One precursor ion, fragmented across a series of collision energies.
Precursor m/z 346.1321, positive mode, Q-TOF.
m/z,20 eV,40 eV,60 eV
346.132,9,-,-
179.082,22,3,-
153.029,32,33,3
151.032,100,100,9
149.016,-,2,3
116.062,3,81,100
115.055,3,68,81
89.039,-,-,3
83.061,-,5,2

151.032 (C9H8Cl+) rules the low-energy spectrum, and 116.062 (C9H8+) rules the high-energy one.
1. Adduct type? [M+H]+
2. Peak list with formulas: 179.082 C9H11N2O2+; 151.032 C9H8Cl+; 116.062 C9H8+; 115.055 C9H7+
3. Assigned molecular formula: C18H20ClN3O2
4. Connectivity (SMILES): O=C(CCCc1nc(C2CC2)no1)N1CCC1c1ccc(Cl)cc1
